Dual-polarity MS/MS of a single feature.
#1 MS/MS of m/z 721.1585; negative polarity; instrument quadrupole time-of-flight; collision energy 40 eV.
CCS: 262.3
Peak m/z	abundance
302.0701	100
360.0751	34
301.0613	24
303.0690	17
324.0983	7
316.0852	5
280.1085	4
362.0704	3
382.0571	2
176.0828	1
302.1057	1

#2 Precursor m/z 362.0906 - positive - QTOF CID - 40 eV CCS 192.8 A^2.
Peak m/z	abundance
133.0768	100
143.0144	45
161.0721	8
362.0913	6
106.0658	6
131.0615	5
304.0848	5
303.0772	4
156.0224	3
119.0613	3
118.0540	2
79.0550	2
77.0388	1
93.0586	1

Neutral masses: 361.0829 from 721.1585 as [2M-H]-; 361.0833 from 362.0906 as [M+H]+.
Molecular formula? C17H16ClN3O4. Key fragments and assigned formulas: from the [M+H]+ precursor, 304.0848 C15H15ClN3O2+; 156.0224 C7H7ClNO+; 133.0768 C8H9N2+; 106.0658 C7H8N+. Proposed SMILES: O=C(O)COc1ccc(NC(=O)C2CCc3ncncc3C2)cc1Cl.
